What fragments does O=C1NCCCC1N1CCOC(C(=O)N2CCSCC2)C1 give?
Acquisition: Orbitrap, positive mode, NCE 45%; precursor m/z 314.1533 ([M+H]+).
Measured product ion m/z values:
70.0650 <1000> [C4H8N+]
72.0443 <32> [C3H6NO+]
85.0521 <163> [C4H7NO+]
86.0599 <244> [C4H8NO+]
96.0807 <42> [C6H10N+]
100.0757 <22> [C5H10NO+]
104.0528 <159> [C4H10NS+]
112.0756 <76> [C6H10NO+]
116.0529 <38> [C5H10NS+]
138.0913 <290> [C8H12NO+]
140.0707 <46> [C7H10NO2+]
155.1179 <149> [C8H15N2O+]
183.1130 <803> [C9H15N2O2+]
217.1008 <934> [C9H17N2O2S+]
314.1535 <189> [C14H24N3O3S+]
